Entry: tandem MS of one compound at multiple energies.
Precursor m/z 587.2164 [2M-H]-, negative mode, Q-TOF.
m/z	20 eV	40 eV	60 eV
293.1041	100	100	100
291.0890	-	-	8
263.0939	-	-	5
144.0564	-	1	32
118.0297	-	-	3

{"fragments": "293.1041 C16H13N4O2-; 144.0564 C8H6N3-", "formula": "C16H14N4O2", "smiles": "n1cnc(-c2cccc(C(=O)Nc3cccc(CO)c3)c2)[nH]1"}
